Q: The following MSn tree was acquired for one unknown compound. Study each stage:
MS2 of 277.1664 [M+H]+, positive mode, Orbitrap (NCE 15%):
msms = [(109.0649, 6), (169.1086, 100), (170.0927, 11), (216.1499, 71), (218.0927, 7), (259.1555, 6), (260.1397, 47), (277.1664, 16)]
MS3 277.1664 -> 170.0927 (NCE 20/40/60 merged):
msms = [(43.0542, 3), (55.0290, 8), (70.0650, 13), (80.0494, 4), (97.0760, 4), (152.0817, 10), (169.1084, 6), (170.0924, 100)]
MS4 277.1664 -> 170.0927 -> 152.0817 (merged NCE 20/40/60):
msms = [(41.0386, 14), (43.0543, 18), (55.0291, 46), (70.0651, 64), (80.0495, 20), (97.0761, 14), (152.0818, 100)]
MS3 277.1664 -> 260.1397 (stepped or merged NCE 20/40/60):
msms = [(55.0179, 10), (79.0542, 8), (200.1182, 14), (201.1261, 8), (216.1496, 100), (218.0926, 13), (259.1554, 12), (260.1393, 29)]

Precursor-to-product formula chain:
C14H21N4O2+ -(H3N)-> C14H18N3O2+
{"formula": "C14H20N4O2", "smiles": "CC#CCCCC(=O)Nc1c(C(N)=O)n[nH]c1C(C)C"}
